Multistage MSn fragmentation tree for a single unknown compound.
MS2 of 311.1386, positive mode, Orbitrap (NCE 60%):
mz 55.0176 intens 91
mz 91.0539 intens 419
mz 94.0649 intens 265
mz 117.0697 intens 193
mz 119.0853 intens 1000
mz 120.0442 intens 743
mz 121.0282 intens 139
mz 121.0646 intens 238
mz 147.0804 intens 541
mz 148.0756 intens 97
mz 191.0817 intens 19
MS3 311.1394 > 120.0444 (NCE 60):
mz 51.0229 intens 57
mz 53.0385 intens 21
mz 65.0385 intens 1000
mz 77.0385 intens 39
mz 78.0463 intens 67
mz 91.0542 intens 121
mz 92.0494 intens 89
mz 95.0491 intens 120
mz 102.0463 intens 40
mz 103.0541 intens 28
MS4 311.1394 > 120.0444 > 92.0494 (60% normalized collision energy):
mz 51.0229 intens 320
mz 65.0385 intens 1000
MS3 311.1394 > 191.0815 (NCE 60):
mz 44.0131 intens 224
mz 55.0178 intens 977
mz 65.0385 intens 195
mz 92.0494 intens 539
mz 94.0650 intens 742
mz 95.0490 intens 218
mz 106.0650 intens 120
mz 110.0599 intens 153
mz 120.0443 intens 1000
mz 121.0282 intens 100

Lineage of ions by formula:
C18H19N2O3+ -(C11H13NO2)-> C7H6NO+ -(CO)-> C6H6N+
C18H19N2O3+ -(C8H8O)-> C10H11N2O2+
Which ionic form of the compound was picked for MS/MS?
[M+H]+
Assigned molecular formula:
C18H18N2O3
Annotated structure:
Cc1ccc2c(c1)CCC(C(=O)Nc1ccc(C(N)=O)cc1)O2
